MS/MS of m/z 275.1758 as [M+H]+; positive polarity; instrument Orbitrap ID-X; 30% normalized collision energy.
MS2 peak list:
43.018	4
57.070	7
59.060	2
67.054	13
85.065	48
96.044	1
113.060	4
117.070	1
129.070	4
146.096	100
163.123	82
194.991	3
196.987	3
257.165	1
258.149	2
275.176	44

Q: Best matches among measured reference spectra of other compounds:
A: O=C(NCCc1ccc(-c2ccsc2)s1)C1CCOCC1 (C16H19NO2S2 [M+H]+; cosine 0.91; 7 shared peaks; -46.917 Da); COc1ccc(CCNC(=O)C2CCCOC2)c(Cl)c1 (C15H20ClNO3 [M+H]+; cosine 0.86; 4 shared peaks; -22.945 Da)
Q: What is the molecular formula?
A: C16H22N2O2
Q: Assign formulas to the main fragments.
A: 163.123 C10H15N2+; 146.096 C10H12N+; 129.070 C10H9+; 113.060 C6H9O2+; 85.065 C5H9O+; 67.054 C5H7+; 57.070 C4H9+; 43.018 C2H3O+
Q: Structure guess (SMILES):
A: NC1CN(C(=O)C2CCOCC2)CC1c1ccccc1
